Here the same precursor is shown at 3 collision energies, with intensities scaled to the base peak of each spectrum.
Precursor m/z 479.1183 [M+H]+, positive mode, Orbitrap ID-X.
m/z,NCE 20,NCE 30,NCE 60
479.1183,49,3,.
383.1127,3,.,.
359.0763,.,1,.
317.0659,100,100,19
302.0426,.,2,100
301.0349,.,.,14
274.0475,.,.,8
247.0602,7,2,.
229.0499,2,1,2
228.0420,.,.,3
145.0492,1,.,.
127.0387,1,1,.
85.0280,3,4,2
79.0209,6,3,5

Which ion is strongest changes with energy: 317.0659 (C16H13O7+) at the low end, 302.0426 (C15H10O7+) at the high end.
1. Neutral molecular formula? C22H22O12
2. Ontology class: Phenylpropanoids and polyketides > Flavonoids > Flavonoid glycosides
3. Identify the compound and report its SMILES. Oc1cc(O)c2c(=O)c(OC)c(-c3ccc(O)c(OC4OC(CO)C(O)C(O)C4O)c3)oc2c1
